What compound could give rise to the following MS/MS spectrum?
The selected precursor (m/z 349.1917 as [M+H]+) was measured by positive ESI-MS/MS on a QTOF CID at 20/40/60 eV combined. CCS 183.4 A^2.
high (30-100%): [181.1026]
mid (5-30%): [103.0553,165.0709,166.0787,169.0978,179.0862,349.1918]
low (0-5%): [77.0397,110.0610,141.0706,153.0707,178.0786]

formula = C22H24N2O2
smiles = Cc1noc(C)c1CCC(=O)NC(C)(c1ccccc1)c1ccccc1
